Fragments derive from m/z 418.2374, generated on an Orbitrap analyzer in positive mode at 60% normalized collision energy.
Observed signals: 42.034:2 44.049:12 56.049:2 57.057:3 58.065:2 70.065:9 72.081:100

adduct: [M+H]+
formula: C27H31NO3
smiles: CN(C)CCOc1ccc(C(=C(CCCO)c2ccccc2)c2ccc(O)cc2)cc1
